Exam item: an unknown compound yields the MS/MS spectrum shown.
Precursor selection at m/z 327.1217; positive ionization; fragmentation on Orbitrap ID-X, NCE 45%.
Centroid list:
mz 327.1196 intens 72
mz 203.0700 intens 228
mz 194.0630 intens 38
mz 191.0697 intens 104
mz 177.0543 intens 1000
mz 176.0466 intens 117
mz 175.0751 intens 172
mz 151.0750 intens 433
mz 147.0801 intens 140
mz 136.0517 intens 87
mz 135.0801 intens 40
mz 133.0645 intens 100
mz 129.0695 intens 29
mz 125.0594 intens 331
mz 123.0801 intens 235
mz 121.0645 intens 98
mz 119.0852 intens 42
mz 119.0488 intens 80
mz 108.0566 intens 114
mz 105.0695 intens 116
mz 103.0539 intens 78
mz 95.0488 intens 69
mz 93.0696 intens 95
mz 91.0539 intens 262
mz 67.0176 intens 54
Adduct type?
[M+H]+
Anyone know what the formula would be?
C19H18O5
Compound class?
Coumarins and derivatives
SMILES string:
COc1cccc(OCCOc2ccc3c(C)cc(=O)oc3c2)c1
So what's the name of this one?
7-[2-(3-methoxyphenoxy)ethoxy]-4-methyl-2H-chromen-2-one
